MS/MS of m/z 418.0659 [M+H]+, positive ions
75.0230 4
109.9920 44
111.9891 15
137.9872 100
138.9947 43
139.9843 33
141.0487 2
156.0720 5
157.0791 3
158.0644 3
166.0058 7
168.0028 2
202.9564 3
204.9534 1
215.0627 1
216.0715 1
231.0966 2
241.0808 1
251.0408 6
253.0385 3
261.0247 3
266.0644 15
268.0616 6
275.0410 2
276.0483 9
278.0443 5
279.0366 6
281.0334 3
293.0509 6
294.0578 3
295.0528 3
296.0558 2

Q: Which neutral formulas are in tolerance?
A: C16H20ClN3O4S2 (+0.6 ppm), C13H21ClFN3O5S2 (-2.1 ppm), C21H11F4NO4 (-9.1 ppm); 254 CHNOPSFCl formulas within 10 ppm
Q: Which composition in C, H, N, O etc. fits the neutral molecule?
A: C16H20ClN3O4S2
Q: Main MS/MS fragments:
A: 293.0509 C14H14ClN2OS+, 279.0366 C13H12ClN2OS+, 156.0720 C7H12N2S+, 138.9947 C7H4ClO+, 109.9920 CH4NO3S+
Q: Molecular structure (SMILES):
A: CON(C)S(=O)(=O)c1cc(C(=O)Nc2nc(C(C)(C)C)cs2)ccc1Cl
Q: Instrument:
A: Bruker timsTOF Pro 2
Q: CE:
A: 60 eV
Q: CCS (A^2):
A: 199.3
